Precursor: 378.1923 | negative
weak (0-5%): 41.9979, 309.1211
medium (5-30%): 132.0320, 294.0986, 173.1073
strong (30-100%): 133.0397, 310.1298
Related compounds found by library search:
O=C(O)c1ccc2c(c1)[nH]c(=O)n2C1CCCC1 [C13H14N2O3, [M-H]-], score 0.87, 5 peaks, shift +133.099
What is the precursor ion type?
[M-H]-
Based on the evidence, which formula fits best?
C21H25N5O2
What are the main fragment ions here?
310.1298 C16H16N5O2-, 294.0986 C15H12N5O2-, 173.1073 C11H13N2-, 133.0397 C7H5N2O-
Any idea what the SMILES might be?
CN(C)c1cc(CNC(=O)c2ccc3c(c2)[nH]c(=O)n3C2CCCC2)ccn1
Instrument:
Orbitrap ID-X
CE:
NCE 60
